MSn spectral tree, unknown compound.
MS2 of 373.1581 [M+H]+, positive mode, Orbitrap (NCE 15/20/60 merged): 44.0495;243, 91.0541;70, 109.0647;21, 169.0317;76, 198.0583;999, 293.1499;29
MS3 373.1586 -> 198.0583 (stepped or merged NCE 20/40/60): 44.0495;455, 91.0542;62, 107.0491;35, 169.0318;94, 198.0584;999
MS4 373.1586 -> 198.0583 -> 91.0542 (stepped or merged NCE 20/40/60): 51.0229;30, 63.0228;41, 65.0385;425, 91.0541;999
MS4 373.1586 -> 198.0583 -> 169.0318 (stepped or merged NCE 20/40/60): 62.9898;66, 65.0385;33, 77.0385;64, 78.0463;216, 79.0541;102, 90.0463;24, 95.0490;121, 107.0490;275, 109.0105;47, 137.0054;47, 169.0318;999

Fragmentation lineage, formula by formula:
C20H25N2O3S+ -(C11H13NO)-> C9H12NO2S+ -(C2H5NO2S)-> C7H7+
C20H25N2O3S+ -(C11H13NO)-> C9H12NO2S+ -(CH3N)-> C8H9O2S+
formula: C20H24N2O3S
smiles: CC(CCc1ccccc1)NC(=O)N1CCS(=O)(=O)c2ccccc2C1
